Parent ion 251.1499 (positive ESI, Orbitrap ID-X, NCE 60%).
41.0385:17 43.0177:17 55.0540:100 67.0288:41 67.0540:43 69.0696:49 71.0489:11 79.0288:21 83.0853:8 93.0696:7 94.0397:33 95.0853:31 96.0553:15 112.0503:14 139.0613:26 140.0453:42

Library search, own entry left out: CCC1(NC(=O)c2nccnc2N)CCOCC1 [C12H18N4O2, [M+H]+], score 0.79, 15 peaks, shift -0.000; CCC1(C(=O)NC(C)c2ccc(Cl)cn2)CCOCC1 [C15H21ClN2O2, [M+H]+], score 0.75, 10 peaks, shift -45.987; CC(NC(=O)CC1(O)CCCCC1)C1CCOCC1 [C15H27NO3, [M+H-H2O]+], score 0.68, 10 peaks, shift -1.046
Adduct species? [M+H]+
Which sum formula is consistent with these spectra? C12H18N4O2
Can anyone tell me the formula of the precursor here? C12H19N4O2+
Putative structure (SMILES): c1cc(NC(C)C2CCOCC2)nnc1C(N)=O
